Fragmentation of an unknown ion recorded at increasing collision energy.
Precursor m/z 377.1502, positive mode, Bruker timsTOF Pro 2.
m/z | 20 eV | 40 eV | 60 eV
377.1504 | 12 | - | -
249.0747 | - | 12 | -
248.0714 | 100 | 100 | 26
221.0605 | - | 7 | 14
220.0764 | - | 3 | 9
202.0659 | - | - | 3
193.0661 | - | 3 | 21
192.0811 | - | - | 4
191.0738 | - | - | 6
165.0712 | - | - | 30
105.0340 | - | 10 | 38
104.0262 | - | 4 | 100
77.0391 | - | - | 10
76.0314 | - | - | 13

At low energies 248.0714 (C16H10NO2+) dominates the spectrum; 104.0262 (C7H4O+) does so at high energies.
adduct	[M+H]+
fragments	248.0714 C16H10NO2+; 105.0340 C7H5O+; 104.0262 C7H4O+; 76.0314 C6H4+
formula	C22H20N2O4
smiles	O=C(O)C1CCN(C(=O)c2ccccc2-c2ncc(-c3ccccc3)o2)CC1
